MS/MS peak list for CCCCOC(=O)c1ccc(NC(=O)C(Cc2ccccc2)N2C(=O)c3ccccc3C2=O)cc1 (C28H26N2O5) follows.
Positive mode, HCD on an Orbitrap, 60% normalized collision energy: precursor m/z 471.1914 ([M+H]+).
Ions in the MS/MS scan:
strong (>30%): 232.076 [C16H10NO+] 103.054 [C8H7+]
medium (5-30%): 250.087 [C16H12NO2+] 205.065 [C15H9O+] 130.029 [C8H4NO+] 223.076 195.081
weak (<5%): 148.039 [C8H6NO2+]
